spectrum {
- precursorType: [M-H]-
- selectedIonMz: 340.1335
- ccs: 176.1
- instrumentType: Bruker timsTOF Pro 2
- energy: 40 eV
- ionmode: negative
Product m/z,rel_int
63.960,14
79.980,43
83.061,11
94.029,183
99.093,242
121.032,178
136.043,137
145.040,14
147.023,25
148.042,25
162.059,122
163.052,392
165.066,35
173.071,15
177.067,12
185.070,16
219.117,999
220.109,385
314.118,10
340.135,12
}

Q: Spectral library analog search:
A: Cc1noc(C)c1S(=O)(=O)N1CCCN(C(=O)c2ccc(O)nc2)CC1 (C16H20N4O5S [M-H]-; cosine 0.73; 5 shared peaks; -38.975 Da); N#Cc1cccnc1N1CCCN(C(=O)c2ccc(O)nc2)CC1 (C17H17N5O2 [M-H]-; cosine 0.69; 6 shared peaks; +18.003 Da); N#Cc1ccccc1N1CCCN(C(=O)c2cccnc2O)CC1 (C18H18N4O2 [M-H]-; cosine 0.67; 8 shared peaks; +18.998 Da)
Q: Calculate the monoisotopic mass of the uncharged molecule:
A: 341.1409
Q: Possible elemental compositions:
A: C15H23N3O4S (-0.4 ppm), C21H18F3N (+4.8 ppm), C14H28ClNO4S (-5.8 ppm), C10H21ClFN7O3 (+8.6 ppm), C15H24ClN5S (-9.7 ppm); 54 CHNOPSFCl formulas within 10 ppm
Q: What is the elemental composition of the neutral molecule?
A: C15H23N3O4S
Q: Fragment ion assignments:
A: 220.109 C11H14N3O2-; 219.117 C9H19N2O2S-; 163.052 C8H7N2O2-; 162.059 C6H12NO2S-; 136.043 C4H10NO2S-; 121.032 C4H9O2S-; 99.093 C5H11N2-; 94.029 C5H4NO-
Q: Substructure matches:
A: amide, sulfonamide, pyridine
Q: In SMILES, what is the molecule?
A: CCCCS(=O)(=O)N1CCCN(C(=O)c2cccnc2O)CC1
